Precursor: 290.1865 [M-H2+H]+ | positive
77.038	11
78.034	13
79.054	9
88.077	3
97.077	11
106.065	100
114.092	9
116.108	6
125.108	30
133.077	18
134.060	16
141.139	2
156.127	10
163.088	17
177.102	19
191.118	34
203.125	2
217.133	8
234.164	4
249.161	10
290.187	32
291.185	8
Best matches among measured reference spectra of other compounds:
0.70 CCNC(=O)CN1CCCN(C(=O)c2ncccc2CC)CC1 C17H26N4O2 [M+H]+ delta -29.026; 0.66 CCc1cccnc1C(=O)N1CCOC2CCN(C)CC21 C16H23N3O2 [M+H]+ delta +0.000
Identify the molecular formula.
C16H25N3O2
Product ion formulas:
191.118 C11H15N2O+; 125.108 C7H13N2+; 106.065 C7H8N+
Present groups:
amide; alcohol; tertiary amine; pyridine
Structure, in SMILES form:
CCc1cccnc1C(=O)N1CCCN(C(C)CO)CC1
Which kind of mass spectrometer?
Bruker timsTOF Pro 2
Which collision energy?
stepped 20/40/60 eV
CCS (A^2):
162.1
